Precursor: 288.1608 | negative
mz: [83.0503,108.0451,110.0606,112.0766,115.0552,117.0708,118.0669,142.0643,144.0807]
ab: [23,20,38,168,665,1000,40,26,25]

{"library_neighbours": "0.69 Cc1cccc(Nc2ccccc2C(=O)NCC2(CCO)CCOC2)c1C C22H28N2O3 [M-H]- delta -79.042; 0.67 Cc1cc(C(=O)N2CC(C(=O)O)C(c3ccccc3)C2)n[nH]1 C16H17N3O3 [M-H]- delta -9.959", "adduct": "[M-H]-", "candidate_formulas": "C17H23NO3 (+1.0 ppm), C15H25F2NS (+1.7 ppm), C14H24FNO4 (-3.0 ppm), C12H23F4NO2 (+5.5 ppm), C15H22F3NO (+9.4 ppm); 11 CHNOPSFCl formulas within 10 ppm", "formula": "C17H23NO3", "precursor_ion": "C17H22NO3-", "fragments": "117.0708 C9H9-; 115.0552 C9H7-; 112.0766 C6H10NO-", "smiles": "C1(C(=O)O)CN(C2CCCCC2O)CC1c1ccccc1", "instrument": "Bruker timsTOF Pro 2", "collision_energy": "60 eV", "ccs": "172.3"}
